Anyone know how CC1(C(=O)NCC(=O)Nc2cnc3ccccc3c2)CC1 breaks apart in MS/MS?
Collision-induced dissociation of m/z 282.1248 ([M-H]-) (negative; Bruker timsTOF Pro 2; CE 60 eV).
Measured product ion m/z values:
116.051=100,141.045=6,143.062=86
Collision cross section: 173.0
